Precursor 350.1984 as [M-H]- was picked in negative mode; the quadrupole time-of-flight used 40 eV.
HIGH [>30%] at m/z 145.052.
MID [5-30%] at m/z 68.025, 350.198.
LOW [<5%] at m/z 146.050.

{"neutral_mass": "351.2059", "fragments": "145.052 C7H5N4-, 68.025 C2H2N3-", "formula": "C20H25N5O", "rdbe": "11", "smiles": "CC(NC(=O)c1ccc(-n2cncn2)nc1)C12CC3CC(CC(C3)C1)C2"}
